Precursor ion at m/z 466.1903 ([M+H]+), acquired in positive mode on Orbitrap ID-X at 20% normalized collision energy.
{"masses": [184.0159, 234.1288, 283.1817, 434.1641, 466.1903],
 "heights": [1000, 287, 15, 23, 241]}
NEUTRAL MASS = 465.1831
FORMULA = C23H29ClFN3O4
PRECURSOR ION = C23H30ClFN3O4+
FRAGMENTS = 234.1288 C14H17FNO+, 184.0159 C8H7ClNO2+
SMILES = COc1cc(N)c(Cl)cc1C(=O)NC1CCN(CCCOc2ccc(F)cc2)CC1OC
NAME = cisapride
